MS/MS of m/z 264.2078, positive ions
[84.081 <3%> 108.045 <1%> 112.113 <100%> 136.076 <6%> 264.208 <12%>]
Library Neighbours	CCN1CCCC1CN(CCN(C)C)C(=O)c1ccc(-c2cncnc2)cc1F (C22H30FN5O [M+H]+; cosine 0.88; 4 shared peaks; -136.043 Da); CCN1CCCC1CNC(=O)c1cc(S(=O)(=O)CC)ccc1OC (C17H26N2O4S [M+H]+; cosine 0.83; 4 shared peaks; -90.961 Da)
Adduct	[M+H]+
Formula	C15H25N3O
Fragments	136.076 C8H10NO+, 112.113 C7H14N+
Smiles	CCOc1ncccc1CNC1CCCN(CC)C1
Instrument	Bruker timsTOF Pro 2
Collision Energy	20 eV
Ccs	162.5
